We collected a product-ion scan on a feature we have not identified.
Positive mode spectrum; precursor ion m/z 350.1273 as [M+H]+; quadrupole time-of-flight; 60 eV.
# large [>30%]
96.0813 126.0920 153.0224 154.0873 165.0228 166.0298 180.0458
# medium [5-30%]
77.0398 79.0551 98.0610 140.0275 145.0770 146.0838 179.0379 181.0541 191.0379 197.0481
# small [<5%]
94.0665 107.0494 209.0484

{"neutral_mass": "349.1193", "formula": "C17H20ClN3O3", "smiles": "O=C(O)C1C2CCC2CN1Cc1nc2cc(Cl)ccc2n1CCO"}
